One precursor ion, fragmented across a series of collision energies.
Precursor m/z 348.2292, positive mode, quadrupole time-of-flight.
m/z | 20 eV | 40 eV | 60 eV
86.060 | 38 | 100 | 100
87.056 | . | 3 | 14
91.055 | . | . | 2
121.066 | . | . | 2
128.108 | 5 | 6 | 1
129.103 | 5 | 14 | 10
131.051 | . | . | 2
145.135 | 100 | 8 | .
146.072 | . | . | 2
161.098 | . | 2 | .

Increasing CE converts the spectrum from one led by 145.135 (C7H17N2O+) to one led by 86.060 (C4H8NO+).
{"adduct": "[M+H]+", "formula": "C19H29N3O3", "smiles": "COc1cccc(C2CC(NC(=O)N(CCNC(C)=O)C(C)C)C2)c1"}
